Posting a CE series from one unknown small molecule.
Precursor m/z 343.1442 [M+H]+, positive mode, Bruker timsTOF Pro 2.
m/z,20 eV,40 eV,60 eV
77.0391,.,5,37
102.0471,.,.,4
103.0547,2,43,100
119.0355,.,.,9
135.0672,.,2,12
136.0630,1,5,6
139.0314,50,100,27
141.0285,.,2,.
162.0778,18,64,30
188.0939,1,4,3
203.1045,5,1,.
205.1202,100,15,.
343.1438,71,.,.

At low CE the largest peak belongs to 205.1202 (C9H13N6+); by high CE, 103.0547 (C8H7+) is largest.
FRAGMENTS: 205.1202 C9H13N6+, 162.0778 C7H8N5+, 139.0314 C8H8Cl+, 103.0547 C8H7+, 77.0391 C6H5+
FORMULA: C17H19ClN6
SMILES: CC(c1ccccc1Cl)N1CCN(c2ncnc3nc[nH]c23)CC1
NAME: 6-{4-[1-(2-chlorophenyl)ethyl]piperazin-1-yl}-7H-purine
